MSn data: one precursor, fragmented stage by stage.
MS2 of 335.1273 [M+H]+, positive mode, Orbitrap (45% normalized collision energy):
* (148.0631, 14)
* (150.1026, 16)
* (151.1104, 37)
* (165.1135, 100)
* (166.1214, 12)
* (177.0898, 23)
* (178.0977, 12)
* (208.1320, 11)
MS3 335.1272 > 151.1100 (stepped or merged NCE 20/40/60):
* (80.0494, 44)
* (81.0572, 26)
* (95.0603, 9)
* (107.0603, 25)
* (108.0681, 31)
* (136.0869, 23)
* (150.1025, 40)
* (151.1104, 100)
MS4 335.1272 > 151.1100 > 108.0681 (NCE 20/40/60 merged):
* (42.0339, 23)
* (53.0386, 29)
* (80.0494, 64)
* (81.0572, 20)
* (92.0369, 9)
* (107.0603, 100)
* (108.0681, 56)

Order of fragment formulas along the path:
C16H20ClN4O2+ -(C8H7ClNO2)-> C8H13N3+ -(C2H5N)-> C6H8N2+
Formula	C16H19ClN4O2
Smiles	Cc1cc(CNC(=O)COc2ccc(Cl)cc2)nc(N(C)C)n1
